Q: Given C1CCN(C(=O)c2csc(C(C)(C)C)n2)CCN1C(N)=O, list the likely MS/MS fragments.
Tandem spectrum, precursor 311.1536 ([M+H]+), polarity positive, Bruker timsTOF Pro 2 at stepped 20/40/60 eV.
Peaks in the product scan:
- 168.049  100
- 294.128  63
- 311.154  60
- 268.149  36
- 111.986  10
- 225.107  7
- 238.065  6
- 186.059  4
- 279.104  3
- 83.991  2
Collision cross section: 167.2
